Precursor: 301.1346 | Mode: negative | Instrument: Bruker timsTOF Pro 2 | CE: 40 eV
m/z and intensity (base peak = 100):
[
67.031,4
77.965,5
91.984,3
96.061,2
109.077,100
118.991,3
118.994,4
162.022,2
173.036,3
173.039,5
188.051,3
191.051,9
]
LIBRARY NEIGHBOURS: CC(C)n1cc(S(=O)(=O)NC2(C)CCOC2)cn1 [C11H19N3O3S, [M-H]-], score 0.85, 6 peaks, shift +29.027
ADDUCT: [M-H]-
FORMULA: C12H22N4O3S
GROUPS: primary amine; sulfonamide; pyrazole
SMILES: CC(C)n1cc(S(=O)(=O)NC2(CN)CCOCC2)cn1
